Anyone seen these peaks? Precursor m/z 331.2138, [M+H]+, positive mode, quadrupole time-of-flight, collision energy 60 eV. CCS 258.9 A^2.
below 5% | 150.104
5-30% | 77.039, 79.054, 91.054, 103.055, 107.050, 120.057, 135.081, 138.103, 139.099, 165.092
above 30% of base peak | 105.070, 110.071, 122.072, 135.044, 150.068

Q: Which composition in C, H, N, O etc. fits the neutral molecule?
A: C18H26N4O2
Q: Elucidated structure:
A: C1CCC1c1nnc(CNC(C)c2cc(OC)ccc2OC)n1C
